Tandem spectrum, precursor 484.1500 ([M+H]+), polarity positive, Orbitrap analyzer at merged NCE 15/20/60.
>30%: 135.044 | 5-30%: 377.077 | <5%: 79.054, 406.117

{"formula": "C27H21N3O6", "smiles": "O=C(Cn1c(=O)n(Cc2ccc3c(c2)OCO3)c(=O)c2oc3ccccc3c21)NCc1ccccc1"}
